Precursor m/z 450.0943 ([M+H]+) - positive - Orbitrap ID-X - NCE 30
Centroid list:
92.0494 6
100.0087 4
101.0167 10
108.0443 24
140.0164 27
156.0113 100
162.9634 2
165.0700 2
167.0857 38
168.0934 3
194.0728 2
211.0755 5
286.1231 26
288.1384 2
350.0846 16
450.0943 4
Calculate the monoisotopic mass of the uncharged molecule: 449.0868
Which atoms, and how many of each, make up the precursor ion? C23H20N3O3S2+
Suggest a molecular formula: C23H19N3O3S2
Any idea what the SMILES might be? c1csc(NS(=O)(=O)c2ccc(NC(=O)C(c3ccccc3)c3ccccc3)cc2)n1
